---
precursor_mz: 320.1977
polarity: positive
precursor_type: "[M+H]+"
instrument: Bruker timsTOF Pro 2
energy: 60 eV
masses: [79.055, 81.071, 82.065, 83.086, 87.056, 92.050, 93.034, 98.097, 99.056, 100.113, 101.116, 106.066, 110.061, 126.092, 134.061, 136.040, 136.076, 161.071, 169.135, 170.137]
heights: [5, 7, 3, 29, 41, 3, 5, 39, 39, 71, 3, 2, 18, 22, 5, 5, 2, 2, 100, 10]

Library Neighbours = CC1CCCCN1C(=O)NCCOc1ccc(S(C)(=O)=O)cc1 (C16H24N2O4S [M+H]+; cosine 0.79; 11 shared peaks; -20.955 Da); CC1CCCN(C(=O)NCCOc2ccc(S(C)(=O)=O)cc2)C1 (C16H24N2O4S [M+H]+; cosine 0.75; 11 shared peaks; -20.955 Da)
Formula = C17H25N3O3
Fragments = 169.135 C9H17N2O+, 100.113 C6H14N+, 99.056 C4H7N2O+, 98.097 C6H12N+, 87.056 C3H7N2O+
Groups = amide, urea, benzene ring, piperidine
Name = N-[2-(3-acetamidophenoxy)ethyl]-2-methylpiperidine-1-carboxamide
Smiles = CC(=O)Nc1cccc(OCCNC(=O)N2CCCCC2C)c1
